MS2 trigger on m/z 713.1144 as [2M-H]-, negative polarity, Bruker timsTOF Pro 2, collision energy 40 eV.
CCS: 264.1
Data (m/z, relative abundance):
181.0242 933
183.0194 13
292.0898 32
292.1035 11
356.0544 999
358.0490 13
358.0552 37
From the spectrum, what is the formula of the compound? C14H16FN3O3S2
Which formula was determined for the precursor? C28H31F2N6O6S4-
Main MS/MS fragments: 356.0544 C14H15FN3O3S2-, 181.0242 C8H6FN2S-
functional_groups: sulfone, urea, benzene ring, thiazole, aryl fluoride
Connectivity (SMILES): Cc1cc2sc(NC(=O)NC3(C)CCS(=O)(=O)C3)nc2cc1F
